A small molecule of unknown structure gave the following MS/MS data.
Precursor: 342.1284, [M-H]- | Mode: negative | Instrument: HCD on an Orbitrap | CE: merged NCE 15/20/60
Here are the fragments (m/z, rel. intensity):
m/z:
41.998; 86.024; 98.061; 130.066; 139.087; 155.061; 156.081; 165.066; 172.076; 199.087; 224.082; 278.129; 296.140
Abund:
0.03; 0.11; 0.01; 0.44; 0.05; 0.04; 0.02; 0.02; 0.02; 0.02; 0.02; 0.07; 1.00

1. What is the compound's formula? C18H21N3O2S
2. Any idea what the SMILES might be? Cc1cccc2cc(C(=O)N3CSCC3C(=O)NCC3CC3)[nH]c12
